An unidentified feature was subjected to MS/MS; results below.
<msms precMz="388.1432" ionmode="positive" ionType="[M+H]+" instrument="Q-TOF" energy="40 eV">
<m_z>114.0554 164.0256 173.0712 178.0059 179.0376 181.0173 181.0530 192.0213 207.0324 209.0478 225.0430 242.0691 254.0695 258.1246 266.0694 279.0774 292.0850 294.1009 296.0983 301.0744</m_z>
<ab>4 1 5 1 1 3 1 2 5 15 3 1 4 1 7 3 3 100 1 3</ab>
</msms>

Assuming [M+H]+, what neutral mass results? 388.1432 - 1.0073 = 387.1359 Da.
Accurate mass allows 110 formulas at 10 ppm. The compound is C20H22ClN3O3 (+2.5 ppm, 11 rings plus double bonds).
What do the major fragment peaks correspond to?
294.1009 C14H17ClN3O2+, loss of C6H6O
266.0694 C12H13ClN3O2+, loss of C8H10O
254.0695 C11H13ClN3O2+, loss of C9H10O
225.0430 C10H10ClN2O2+, loss of C10H13NO
209.0478 C10H10ClN2O+, loss of C10H13NO2
207.0324 C10H8ClN2O+, loss of C10H15NO2
173.0712 C10H9N2O+, loss of C10H14ClNO2
114.0554 C5H8NO2+, loss of C15H15ClN2O
Fragments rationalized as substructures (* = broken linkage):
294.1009 *C1CCN(c2ncc(C(=O)N3CCOCC3)cc2Cl)C1
225.0430 *c1ncc(C(=O)N2CCOCC2)cc1Cl
209.0478 *C(=O)c1cnc(N2CCC(*)C2)c(Cl)c1
207.0324 *C(=O)c1cnc(N2CCC(*)C2)c(Cl)c1
It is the C20H22ClN3O3 compound drawn as O=C(c1cnc(N2CCC(Oc3ccccc3)C2)c(Cl)c1)N1CCOCC1.
